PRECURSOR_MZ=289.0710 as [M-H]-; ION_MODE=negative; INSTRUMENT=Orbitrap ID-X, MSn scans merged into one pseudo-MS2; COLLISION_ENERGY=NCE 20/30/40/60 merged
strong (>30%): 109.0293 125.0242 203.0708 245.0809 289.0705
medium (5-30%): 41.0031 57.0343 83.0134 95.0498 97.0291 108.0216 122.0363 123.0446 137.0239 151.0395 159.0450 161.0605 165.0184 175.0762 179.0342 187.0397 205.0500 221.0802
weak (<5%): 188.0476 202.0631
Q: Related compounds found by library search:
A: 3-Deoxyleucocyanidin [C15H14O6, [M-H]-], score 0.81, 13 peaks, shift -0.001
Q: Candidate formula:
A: C15H14O6
Q: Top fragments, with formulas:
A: 245.0809 C14H13O4-, 203.0708 C12H11O3-, 179.0342 C9H7O4-, 125.0242 C6H5O3-, 123.0446 C7H7O2-, 109.0293 C6H5O2-, 108.0216 C6H4O2-, 57.0343 C3H5O-
Q: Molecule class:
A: Phenylpropanoids and polyketides > Flavonoids > Flavans
Q: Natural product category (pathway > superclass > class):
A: Shikimates and Phenylpropanoids; Flavonoids; Flavan-3-ols
Q: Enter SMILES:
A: Oc1cc(O)cc2c1CC(O)C(c1ccc(O)c(O)c1)O2
